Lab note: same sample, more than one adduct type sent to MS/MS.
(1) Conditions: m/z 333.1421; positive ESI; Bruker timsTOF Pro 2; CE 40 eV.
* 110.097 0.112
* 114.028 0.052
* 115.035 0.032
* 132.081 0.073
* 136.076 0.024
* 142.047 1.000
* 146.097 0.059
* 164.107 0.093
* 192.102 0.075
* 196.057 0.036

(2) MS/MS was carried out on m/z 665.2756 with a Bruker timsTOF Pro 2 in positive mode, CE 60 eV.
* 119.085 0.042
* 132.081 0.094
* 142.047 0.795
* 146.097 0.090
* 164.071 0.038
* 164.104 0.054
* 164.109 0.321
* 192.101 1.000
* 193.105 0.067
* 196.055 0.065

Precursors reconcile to 332.1348 from 333.1421 as [M+H]+; 332.1342 from 665.2756 as [2M+H]+.
{"formula": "C18H18F2N2O2", "fragments": "from the [2M+H]+ precursor, 192.101 C11H14NO2+; 164.071 C9H10NO2+; 146.097 C10H12N+; 132.081 C9H10N+", "smiles": "C#CC1CCCN(C(=O)C2CC(=O)N(c3ccc(F)c(F)c3)C2)C1"}
